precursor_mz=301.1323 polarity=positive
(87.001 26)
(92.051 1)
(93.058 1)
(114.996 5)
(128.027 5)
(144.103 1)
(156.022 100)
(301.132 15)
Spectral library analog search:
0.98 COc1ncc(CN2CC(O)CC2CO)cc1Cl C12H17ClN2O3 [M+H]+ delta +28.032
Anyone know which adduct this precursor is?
[M+H]+
Formula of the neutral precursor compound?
C14H21ClN2O3
Assign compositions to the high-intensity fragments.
156.022 C7H7ClNO+; 128.027 C6H7ClN+
Report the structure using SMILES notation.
COc1ncc(CN2CC(CO)OC(C)(C)C2)cc1Cl
MS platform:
Bruker timsTOF Pro 2
Collision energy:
20/40/60 eV combined
Collision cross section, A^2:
174.1
